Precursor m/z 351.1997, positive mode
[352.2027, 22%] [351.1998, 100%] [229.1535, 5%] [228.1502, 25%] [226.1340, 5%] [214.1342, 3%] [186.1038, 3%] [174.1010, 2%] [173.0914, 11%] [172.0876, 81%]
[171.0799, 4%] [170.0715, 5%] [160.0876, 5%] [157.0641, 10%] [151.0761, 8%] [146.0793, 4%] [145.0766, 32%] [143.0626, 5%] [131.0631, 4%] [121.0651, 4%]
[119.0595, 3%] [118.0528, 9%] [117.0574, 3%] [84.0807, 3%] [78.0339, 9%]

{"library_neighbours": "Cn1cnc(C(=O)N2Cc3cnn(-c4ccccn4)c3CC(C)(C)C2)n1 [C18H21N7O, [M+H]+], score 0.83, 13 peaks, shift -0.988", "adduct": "[M+H]+", "candidate_formulas": "C18H24F2N4O (+1.7 ppm), C18H32F2S2 (+3.1 ppm), C8H25F3N10S (-3.5 ppm), C10H23FN10O3 (-4.1 ppm), C15H31ClN4OS (+4.9 ppm); 37 CHNOPSFCl formulas within 10 ppm", "formula": "C18H24F2N4O", "smiles": "CC1(C)Cc2c(cnn2-c2ccccn2)CN(CCOCC(F)F)C1", "instrument": "Bruker timsTOF Pro 2", "collision_energy": "20/40/60 eV combined", "ccs": "178.1"}
